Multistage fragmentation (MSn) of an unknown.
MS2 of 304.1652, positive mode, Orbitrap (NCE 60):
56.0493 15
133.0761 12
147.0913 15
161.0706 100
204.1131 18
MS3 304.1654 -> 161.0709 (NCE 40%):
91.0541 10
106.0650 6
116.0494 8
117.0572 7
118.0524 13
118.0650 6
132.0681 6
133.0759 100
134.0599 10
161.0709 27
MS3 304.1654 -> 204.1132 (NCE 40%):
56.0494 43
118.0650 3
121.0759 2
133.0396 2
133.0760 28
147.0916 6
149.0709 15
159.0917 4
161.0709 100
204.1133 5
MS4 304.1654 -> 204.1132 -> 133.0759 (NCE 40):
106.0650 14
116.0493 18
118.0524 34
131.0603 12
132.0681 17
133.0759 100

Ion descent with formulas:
C16H22N3O3+ -(C7H13NO2)-> C9H9N2O+
C16H22N3O3+ -(C5H8O2)-> C11H14N3O+ -(C3H5NO)-> C8H9N2+
Adduct	[M+H]+
Formula	C16H21N3O3
Smiles	CC(C)(C)OC(=O)N1CCC2(CC1)C(=O)Nc1ncccc12
